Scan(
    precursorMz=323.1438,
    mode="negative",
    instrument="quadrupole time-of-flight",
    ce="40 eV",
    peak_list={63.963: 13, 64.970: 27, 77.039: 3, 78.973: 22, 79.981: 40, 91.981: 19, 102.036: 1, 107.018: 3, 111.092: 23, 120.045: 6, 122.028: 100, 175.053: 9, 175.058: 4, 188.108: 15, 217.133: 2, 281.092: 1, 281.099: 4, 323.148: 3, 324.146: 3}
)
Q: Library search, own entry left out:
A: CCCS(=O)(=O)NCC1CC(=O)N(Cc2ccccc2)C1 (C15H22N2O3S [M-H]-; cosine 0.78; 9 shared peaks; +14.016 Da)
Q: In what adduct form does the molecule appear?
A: [M-H]-
Q: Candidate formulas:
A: C16H24N2O3S (+1.0 ppm), C10H25N6O2PS (+4.1 ppm), C21H21FO2 (-4.6 ppm), C8H20F4N6O3 (-6.9 ppm); 39 CHNOPSFCl formulas within 10 ppm
Q: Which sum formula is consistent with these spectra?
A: C16H24N2O3S
Q: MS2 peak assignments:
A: 188.108 C12H14NO-, 122.028 C3H8NO2S-, 111.092 C6H11N2-, 91.981 CH2NO2S-, 79.981 H2NO2S-, 78.973 HNO2S-, 64.970 HO2S-, 63.963 O2S-
Q: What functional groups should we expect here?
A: amide, sulfonamide, benzene ring, piperidine
Q: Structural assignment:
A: CCCS(=O)(=O)NCC1CCN(C(=O)c2ccccc2)CC1
